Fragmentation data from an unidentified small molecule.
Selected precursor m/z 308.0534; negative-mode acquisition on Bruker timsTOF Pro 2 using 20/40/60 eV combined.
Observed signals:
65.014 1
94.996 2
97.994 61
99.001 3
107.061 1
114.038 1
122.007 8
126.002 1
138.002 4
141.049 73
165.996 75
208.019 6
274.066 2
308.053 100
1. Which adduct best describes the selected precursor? [M-H]-
2. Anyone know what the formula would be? C13H15N3O2S2
3. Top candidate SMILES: CC(C)c1cnc(NC(=O)CNC(=O)c2ccsc2)s1
